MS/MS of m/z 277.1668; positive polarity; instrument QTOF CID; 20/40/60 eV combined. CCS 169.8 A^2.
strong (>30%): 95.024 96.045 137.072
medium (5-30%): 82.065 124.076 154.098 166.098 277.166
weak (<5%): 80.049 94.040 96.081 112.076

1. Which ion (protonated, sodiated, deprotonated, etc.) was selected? [M+H]+
2. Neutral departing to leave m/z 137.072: C7H12N2O
3. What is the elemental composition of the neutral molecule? C14H20N4O2
4. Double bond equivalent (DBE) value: 7
5. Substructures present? amide, pyrazole
6. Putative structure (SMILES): CCc1noc(C)c1CNC(=O)c1ccn(C(C)C)n1
